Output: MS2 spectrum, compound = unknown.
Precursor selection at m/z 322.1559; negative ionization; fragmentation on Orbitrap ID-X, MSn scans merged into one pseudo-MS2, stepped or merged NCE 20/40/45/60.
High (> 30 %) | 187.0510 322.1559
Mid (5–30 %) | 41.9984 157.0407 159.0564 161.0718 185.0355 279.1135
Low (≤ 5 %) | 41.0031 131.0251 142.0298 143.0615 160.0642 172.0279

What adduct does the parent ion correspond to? [M-H]-
Suggest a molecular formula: C19H21N3O2
Canonical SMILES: CNCCc1ccccc1C(=O)Nc1ccc2c(c1)CCC(=O)N2
